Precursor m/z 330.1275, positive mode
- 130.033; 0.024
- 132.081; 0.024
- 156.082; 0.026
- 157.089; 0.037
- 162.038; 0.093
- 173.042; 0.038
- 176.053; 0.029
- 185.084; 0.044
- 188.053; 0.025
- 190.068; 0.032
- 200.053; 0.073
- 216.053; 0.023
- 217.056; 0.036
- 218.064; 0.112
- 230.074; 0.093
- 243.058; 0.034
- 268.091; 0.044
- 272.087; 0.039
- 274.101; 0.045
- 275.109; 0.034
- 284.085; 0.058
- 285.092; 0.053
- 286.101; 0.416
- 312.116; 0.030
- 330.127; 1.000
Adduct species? [M+H]+. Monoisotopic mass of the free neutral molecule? 329.1198. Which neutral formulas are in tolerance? C17H19N3O2S (+1.3 ppm), C22H16FNO (-4.2 ppm), C10H16FN9OS (+6.0 ppm), C10H19F3N5O2P (-8.0 ppm), C10H20FN3O8 (-9.8 ppm); 53 CHNOPSFCl formulas within 10 ppm. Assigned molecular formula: C17H19N3O2S. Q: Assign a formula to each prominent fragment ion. 286.101 C15H16N3OS+, 284.085 C15H14N3OS+, 274.101 C14H16N3OS+, 272.087 C14H14N3OS+, 268.091 C15H14N3S+, 243.058 C13H11N2OS+, 230.074 C12H12N3S+, 200.053 C12H10NS+. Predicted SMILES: O=C1CCCc2cc(-c3csc(N4CCOCC4)n3)ccc2N1. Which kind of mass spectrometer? Bruker timsTOF Pro 2. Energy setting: 40 eV. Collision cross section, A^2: 185.6.
